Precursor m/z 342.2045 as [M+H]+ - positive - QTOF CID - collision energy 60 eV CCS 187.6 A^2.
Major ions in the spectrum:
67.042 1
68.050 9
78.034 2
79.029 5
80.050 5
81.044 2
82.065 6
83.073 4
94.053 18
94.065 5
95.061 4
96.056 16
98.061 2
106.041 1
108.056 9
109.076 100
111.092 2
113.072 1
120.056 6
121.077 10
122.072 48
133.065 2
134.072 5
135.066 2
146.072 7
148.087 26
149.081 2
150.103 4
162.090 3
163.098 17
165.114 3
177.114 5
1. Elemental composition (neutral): C17H23N7O
2. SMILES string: Cn1cnc2c1CCN(CC(=O)N1CCN(c3ncccn3)CC1)C2
